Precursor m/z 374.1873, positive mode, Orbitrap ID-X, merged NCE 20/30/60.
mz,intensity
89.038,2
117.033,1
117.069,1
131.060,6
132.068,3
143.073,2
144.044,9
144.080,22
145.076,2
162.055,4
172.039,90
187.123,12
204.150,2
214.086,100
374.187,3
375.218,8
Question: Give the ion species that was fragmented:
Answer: [M+H]+
Question: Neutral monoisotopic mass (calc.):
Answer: 373.1790
Question: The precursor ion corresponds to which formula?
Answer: C23H24N3O2+
Question: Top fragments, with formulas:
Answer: 214.086 C13H12NO2+; 172.039 C10H6NO2+; 144.080 C10H10N+
Question: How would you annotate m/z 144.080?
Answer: C10H10N+
Question: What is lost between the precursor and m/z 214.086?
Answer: C10H12N2
Question: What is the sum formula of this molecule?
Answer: C23H23N3O2
Question: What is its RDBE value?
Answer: 14
Question: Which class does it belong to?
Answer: Isoquinolones and derivatives
Question: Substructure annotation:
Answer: amide, benzene ring, pyridine, indole
Question: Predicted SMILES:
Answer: C(C)(C)n1cc(C(=O)NCCc2c[nH]c3ccccc23)c2ccccc2c1=O
